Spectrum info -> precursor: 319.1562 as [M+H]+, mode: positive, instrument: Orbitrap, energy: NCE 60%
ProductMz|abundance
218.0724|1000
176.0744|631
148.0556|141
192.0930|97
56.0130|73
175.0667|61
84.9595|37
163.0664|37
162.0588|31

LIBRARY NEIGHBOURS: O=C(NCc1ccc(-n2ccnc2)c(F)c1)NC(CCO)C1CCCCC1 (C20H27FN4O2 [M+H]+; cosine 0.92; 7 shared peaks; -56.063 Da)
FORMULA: C16H19FN4O2
SMILES: CC1(NC(=O)NCc2ccc(-n3ccnc3)c(F)c2)CCOC1
